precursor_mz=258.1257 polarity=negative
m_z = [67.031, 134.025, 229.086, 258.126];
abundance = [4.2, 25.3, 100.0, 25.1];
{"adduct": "[M-H]-", "candidate_formulas": "C14H17N3O2 (+3.5 ppm), C13H22ClNO2 (-3.6 ppm), C8H19F2N3O4 (-5.3 ppm), C9H17F4N3O (+8.5 ppm); 13 CHNOPSFCl formulas within 10 ppm", "formula": "C14H17N3O2", "fragments": "229.086 C12H11N3O2-; 134.025 C7H4NO2-; 67.031 C3H3N2-", "name": "N-(4-ethoxyphenyl)-3-(1H-pyrazol-1-yl)propanamide", "smiles": "CCOc1ccc(NC(=O)CCn2cccn2)cc1", "instrument": "Bruker timsTOF Pro 2", "collision_energy": "20 eV", "ccs": "166.8"}
